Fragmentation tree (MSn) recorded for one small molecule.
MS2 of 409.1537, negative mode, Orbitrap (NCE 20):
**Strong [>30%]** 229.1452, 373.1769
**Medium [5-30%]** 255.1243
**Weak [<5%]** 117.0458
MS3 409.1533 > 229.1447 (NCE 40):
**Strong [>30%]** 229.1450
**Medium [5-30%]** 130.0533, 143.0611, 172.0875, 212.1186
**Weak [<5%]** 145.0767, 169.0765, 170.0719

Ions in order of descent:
C21H22ClN6O- -(C8H5ClN2O)-> C13H17N4-
Question: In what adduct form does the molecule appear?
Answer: [M+Cl]-
Question: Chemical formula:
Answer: C21H22N6O
Question: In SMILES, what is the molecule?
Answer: CN1CCC(NC(=O)Nc2ccc(C#N)cc2)CC1c1nc2ccccc2[nH]1
Question: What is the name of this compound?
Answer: Glasdegib
